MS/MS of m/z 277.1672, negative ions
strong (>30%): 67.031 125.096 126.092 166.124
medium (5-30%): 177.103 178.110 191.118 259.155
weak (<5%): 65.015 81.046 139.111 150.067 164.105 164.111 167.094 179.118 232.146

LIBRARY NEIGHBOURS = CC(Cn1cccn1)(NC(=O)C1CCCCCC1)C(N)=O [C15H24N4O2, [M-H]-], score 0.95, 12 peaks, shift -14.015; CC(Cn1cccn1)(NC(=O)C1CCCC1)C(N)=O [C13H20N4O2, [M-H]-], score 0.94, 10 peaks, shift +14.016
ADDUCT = [M-H]-
FORMULA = C14H22N4O2
FRAGMENTS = 166.124 C10H16NO-, 126.092 C7H12NO-, 67.031 C3H3N2-
SMILES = CC(Cn1cccn1)(NC(=O)C1CCCCC1)C(N)=O
INSTRUMENT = Bruker timsTOF Pro 2
COLLISION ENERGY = 40 eV
CCS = 166.6
